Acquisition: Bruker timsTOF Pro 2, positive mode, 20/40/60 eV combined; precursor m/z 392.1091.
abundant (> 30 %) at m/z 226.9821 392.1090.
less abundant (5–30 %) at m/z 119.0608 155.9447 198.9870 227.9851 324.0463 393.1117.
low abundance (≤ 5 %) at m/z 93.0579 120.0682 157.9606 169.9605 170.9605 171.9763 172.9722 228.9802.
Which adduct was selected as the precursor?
[M+H]+
Give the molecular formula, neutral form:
C17H22BrN5O
Enter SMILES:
Cc1c(NC(=O)c2cc(Br)cnc2N(C)C)cnn1C1CCCC1
Record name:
5-bromo-N-(1-cyclopentyl-5-methyl-1H-pyrazol-4-yl)-2-(dimethylamino)pyridine-3-carboxamide
